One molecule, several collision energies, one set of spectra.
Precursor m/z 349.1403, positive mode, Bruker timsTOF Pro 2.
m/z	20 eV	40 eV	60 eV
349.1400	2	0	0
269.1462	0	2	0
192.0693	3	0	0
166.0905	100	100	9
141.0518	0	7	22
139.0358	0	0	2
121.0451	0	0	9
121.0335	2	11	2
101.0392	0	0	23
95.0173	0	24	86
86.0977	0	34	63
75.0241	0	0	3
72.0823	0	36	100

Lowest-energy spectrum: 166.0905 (C6H16NO2S+) on top. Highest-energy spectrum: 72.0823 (C4H10N+) on top.
Precursor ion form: [M+H]+
Molecular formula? C15H22F2N2O3S
What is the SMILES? CCN(C(=O)NCCc1cccc(F)c1F)C(C)CS(C)(=O)=O
